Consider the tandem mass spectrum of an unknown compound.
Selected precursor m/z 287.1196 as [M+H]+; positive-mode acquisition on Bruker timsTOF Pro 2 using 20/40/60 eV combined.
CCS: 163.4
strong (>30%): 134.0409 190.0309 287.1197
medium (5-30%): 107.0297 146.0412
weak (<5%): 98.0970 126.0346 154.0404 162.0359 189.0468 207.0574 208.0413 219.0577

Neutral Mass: 286.1118
Precursor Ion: C16H16FN2O2+
Fragments: 219.0577 C11H8FN2O2+; 190.0309 C10H5FNO2+; 162.0359 C9H5FNO+; 146.0412 C9H5FN+; 134.0409 C8H5FN+; 98.0970 C6H12N+
Formula: C16H15FN2O2
Rdbe: 10
Groups: amide, phenol, benzene ring, pyridine, pyrrolidine, aryl fluoride
Smiles: c1cc(F)cc2cc(C(=O)N3CC4CCC4C3)c(O)nc12
